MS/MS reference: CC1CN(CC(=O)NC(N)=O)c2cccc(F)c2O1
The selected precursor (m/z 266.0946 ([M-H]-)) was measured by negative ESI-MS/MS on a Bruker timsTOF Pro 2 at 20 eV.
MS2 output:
#mz,Abundance,annotation
125.0282,0.04,C6H4FNO-
136.0207,0.02,C7H3FNO-
138.0359,0.07,C7H5FNO-
166.0312,0.15,C8H5FNO2-
180.0830,0.04,C10H11FNO-
206.0622,0.07,C11H9FNO2-
223.0890,1.00,C11H12FN2O2-
266.0957,0.11,C12H13FN3O3-
CCS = 160.6
